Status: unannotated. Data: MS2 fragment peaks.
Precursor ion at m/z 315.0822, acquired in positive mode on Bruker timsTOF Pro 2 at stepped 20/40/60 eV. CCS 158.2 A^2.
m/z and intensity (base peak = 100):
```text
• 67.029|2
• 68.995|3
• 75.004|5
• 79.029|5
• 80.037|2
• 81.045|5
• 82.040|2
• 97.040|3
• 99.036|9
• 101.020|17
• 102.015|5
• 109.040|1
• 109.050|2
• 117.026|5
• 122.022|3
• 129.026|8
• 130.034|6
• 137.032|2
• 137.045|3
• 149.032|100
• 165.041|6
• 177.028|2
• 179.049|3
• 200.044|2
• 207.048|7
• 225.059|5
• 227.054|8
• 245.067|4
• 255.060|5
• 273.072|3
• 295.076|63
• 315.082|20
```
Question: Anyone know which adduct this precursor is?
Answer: [M+H]+
Question: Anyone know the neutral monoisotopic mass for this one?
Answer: 314.0739
Question: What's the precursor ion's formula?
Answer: C11H10F3N6O2+
Question: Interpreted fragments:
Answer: 295.076 C11H9F2N6O2+, 165.041 C6H5N4O2+, 149.032 C5H4F3N2+, 129.026 C5H3F2N2+, 99.036 C4H4FN2+
Question: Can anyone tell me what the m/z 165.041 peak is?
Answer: C6H5N4O2+
Question: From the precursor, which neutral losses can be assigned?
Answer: FH (hydrogen fluoride) to 295.076
Question: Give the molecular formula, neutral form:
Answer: C11H9F3N6O2
Question: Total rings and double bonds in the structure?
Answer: 9
Question: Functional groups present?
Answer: pyrazole; trifluoromethyl
Question: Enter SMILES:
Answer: Cc1nc(Cc2noc(Cn3ccc(C(F)(F)F)n3)n2)no1
